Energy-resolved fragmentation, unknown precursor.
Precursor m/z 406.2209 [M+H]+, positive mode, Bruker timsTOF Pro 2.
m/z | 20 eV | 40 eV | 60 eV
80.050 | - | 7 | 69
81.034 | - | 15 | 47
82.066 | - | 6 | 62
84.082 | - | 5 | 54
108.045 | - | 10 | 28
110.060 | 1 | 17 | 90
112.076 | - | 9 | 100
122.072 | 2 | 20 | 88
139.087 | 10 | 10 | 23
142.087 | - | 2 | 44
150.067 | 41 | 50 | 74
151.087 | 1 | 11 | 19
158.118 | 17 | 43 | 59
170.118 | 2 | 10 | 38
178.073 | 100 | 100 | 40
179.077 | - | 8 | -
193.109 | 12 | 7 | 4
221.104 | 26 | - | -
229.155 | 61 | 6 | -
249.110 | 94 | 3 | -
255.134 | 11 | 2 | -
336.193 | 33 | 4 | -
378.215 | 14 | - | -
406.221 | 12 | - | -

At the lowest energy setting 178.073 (C7H8N5O+) is the base peak; at the highest, 112.076 (C6H10NO+) is.
1. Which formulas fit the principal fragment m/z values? 255.134 C12H19N2O4+; 249.110 C10H13N6O2+; 229.155 C11H21N2O3+; 178.073 C7H8N5O+; 170.118 C9H16NO2+; 158.118 C8H16NO2+; 151.087 C8H11N2O+; 150.067 C7H8N3O+
2. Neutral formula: C18H27N7O4
3. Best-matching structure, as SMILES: CCOC(=O)C1CCN(C(=O)CN(C)C(=O)C2=C(C)N(C)c3nnnn3C2)CC1
